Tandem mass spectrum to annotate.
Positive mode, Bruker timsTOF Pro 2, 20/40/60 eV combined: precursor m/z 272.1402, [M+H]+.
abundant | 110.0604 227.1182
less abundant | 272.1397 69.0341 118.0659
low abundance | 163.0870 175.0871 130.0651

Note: [M+H]+ assumed; M = 272.1402 - 1.0073 = 271.1329 Da.
18 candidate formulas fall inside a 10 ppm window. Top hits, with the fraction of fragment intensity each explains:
C12H18FN3O3 -1.1 ppm, 98%
C15H17N3O2 +3.1 ppm, 100%
C8H14FN9O +8.8 ppm, 100%
Fragment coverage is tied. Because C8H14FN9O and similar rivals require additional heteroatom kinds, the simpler C15H17N3O2 is chosen (+3.1 ppm; RDBE 9).
Peak-by-peak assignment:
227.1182 C14H15N2O+, loss of formamide (or NH3 + CO) (CH3NO)
118.0659 C8H8N+, loss of C7H10N2O2
110.0604 C6H8NO+, loss of C9H10N2O
Bond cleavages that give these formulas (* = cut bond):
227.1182 *C1Cc2ccccc2N1Cc1nc(C)oc1C
118.0659 *C1Cc2ccccc2N1*
110.0604 *Cc1nc(C)oc1C
Annotation: Cc1nc(CN2c3ccccc3CC2C(N)=O)c(C)o1, C15H17N3O2
Some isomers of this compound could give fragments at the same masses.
